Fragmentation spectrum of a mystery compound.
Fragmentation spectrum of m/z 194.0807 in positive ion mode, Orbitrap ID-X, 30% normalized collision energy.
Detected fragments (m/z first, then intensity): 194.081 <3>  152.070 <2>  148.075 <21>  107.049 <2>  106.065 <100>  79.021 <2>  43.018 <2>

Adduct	[M+H]+
Neutral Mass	193.0739
Precursor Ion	C10H12NO3+
Fragments	148.075 C9H10NO+; 106.065 C7H8N+
Neutral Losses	CH2O2 (formic acid (or H2O + CO)) to 148.075
Formula	C10H11NO3
Rdbe	6
Class	Benzenoids > Benzene and substituted derivatives
Groups	carboxylic acid; amide; benzene ring
Smiles	C(=O)(O)Cc1ccc(NC(C)=O)cc1
Name	actarit
